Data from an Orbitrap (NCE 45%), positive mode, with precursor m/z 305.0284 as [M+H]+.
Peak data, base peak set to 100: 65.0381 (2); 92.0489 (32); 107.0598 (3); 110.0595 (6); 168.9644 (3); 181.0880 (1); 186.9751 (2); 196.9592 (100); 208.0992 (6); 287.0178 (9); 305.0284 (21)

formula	C14H13BrN2O
smiles	Cc1ccc(C(=O)NCc2cccnc2)cc1Br
name	3-bromo-4-methyl-N-(3-pyridinylmethyl)benzamide
